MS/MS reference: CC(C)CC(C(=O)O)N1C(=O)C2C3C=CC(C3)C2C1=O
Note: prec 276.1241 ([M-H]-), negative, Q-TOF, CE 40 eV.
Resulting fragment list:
109.0172	100	C5H3NO2-
96.0091	28	C4H2NO2-
162.0570	16	C9H8NO2-
166.0868	6	C9H12NO2-
119.0501	5	C8H7O-
138.0929	4	C8H12NO-
148.0527	4	C9H8O2-
123.0331	4	C6H5NO2-
82.0662	3	C5H8N-
232.1337	3	C14H18NO2-
121.0655	2	C8H9O-
Ion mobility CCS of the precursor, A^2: 167.0
